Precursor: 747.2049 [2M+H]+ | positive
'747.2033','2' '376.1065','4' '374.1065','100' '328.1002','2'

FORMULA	C19H19NO5S
PRECURSOR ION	C38H39N2O10S2+
GROUPS	carboxylic acid, amide, sulfone, benzene ring
SMILES	Cc1ccc(S(C)(=O)=O)cc1C(=O)N1Cc2ccccc2CC1C(=O)O
INSTRUMENT	Bruker timsTOF Pro 2
COLLISION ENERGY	20 eV
CCS	258.3
